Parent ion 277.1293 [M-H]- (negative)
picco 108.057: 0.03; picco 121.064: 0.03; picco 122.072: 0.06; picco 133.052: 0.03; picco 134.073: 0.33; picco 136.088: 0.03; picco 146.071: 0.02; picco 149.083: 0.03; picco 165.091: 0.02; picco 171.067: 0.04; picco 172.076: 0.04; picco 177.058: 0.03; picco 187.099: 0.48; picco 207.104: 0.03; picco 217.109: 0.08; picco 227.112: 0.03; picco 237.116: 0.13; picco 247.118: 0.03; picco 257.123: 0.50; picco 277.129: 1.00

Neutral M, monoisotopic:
278.1354
Write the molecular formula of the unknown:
C11H17F3N4O
Key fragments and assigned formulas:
257.123 C11H15F2N4O-; 237.116 C11H14FN4O-; 134.073 C7H8N3-
Which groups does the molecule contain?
tertiary amine, trifluoromethyl
Deduced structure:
Cc1n[nH]c(C2CCOC2CN(C)CC(F)(F)F)n1
Common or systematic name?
methyl({[(2S,3S)-3-(3-methyl-1H-1,2,4-triazol-5-yl)oxolan-2-yl]methyl})(2,2,2-trifluoroethyl)amine
Instrument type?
Bruker timsTOF Pro 2
CE:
20/40/60 eV combined
CCS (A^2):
159.5
